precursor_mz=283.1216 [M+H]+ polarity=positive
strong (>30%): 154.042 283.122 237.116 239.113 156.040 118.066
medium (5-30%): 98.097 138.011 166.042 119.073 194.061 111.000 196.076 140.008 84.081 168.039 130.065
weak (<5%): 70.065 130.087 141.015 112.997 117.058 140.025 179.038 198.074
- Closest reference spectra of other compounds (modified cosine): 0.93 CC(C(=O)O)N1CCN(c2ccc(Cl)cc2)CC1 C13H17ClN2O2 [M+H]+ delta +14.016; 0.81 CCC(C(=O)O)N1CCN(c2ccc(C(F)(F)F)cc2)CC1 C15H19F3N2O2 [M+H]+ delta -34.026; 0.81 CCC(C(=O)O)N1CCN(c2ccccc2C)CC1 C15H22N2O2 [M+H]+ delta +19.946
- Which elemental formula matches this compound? C14H19ClN2O2
- Fragment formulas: 237.116 C13H18ClN2+; 166.042 C9H9ClN+; 154.042 C8H9ClN+; 138.011 C7H5ClN+; 119.073 C8H9N+; 118.066 C8H8N+; 111.000 C6H4Cl+; 98.097 C6H12N+
- What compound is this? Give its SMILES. CCC(C(=O)O)N1CCN(c2ccc(Cl)cc2)CC1
- MS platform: Bruker timsTOF Pro 2
- Which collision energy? 20/40/60 eV combined
- CCS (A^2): 166.4
